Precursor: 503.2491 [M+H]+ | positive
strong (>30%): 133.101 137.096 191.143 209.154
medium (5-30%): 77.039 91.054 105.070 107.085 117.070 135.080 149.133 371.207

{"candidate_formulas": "C24H38O11 (+0.8 ppm), C26H33ClF2N6 (-1.0 ppm), C29H31F5N2 (+2.2 ppm), C22H34F3N6O2P (-2.9 ppm), C33H36ClFO (-4.1 ppm); 117 CHNOPSFCl formulas within 5 ppm", "formula": "C24H38O11", "precursor_ion": "C24H39O11+", "fragments": "209.154 C13H21O2+; 191.143 C13H19O+; 149.133 C11H17+; 137.096 C9H13O+; 133.101 C10H13+; 107.085 C8H11+; 105.070 C8H9+; 91.054 C7H7+", "np_class": "Terpenoids; Apocarotenoids; Megastigmanes", "name": "Eriojaposide A", "smiles": "CC1=CC(=O)CC(C)(C)C1C=CC(C)OC1OC(COC2OCC(O)C(O)C2O)C(O)C(O)C1O", "main_genus": "Eriobotrya", "instrument": "Orbitrap ID-X, MSn scans merged into one pseudo-MS2", "collision_energy": "NCE 15/20/40/60 merged"}
